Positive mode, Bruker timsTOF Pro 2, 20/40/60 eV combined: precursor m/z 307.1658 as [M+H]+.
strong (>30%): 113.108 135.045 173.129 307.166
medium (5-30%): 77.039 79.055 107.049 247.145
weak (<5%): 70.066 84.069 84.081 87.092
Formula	C16H22N2O4
Groups	carboxylic acid; amide; phenol; tertiary amine; benzene ring; piperazine
Smiles	Cc1ccc(C(=O)N2CCN(C(C)CC(=O)O)CC2)c(O)c1
